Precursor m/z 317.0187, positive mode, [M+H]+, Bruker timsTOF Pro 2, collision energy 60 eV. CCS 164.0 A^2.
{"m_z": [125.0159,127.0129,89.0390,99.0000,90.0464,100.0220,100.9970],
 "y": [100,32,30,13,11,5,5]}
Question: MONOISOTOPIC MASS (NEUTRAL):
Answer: 316.0107
Question: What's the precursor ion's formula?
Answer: C12H14ClN2O2S2+
Question: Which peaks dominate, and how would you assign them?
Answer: 125.0159 C7H6Cl+, 100.0220 C4H6NS+, 90.0464 C7H6+, 89.0390 C7H5+
Question: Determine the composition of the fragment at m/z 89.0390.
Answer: C7H5+
Question: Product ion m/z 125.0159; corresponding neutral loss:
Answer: C5H8N2O2S2
Question: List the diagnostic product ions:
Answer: 125.0159 = chlorobenzyl
Question: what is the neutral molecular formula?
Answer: C12H13ClN2O2S2
Question: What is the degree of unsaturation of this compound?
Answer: 7
Question: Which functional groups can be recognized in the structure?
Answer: sulfonamide, benzene ring, thiazole, aryl chloride
Question: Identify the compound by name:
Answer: 1-(2-chlorophenyl)-N-[2-(1,3-thiazol-2-yl)ethyl]methanesulfonamide
Question: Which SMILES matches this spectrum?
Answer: O=S(=O)(Cc1ccccc1Cl)NCCc1nccs1
